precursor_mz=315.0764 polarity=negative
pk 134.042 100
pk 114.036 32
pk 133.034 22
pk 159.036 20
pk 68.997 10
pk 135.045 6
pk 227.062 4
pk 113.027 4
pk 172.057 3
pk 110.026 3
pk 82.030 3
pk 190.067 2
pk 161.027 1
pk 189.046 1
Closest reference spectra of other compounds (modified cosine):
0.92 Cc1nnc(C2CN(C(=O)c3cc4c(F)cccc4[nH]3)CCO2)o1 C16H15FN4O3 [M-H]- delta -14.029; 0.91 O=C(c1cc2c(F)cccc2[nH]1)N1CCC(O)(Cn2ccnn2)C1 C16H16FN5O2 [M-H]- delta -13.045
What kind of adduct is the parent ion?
[M-H]-
Which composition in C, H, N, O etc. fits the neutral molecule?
C14H12F4N2O2
Assign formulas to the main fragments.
159.036 C9H4FN2-, 134.042 C8H5FN-, 133.034 C5H5F2NO-, 114.036 C5H5FNO-, 68.997 CF3-
Unsaturation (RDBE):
8
Assigned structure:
C(=O)(c1cc2c(F)cccc2[nH]1)N1CCC(O)(C(F)(F)F)C1
Instrument:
Bruker timsTOF Pro 2
Collision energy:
60 eV
CCS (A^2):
160.2
